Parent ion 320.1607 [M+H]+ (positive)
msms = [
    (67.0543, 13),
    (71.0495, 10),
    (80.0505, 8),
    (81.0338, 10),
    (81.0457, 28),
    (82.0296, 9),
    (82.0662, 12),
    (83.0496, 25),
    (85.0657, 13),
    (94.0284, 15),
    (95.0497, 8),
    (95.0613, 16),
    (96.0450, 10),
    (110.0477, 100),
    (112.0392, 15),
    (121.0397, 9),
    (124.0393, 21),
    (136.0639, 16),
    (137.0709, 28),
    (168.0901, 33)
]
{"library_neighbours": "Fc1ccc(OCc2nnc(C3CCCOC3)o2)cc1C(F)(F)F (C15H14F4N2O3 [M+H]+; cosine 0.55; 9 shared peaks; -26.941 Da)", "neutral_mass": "319.1532", "candidate_formulas": "C16H21N3O4 (+0.7 ppm), C9H18F5N7 (-3.0 ppm), C11H22ClN7O2 (+3.4 ppm), C15H26ClNO4 (-5.1 ppm), C14H26FN3S2 (-5.6 ppm); 31 CHNOPSFCl formulas within 10 ppm", "formula": "C16H21N3O4", "rdbe": "8", "smiles": "CC(C)Oc1ncccc1OCc1nnc(C2CCCOC2)o1", "instrument": "Bruker timsTOF Pro 2", "collision_energy": "60 eV", "ccs": "176.3"}
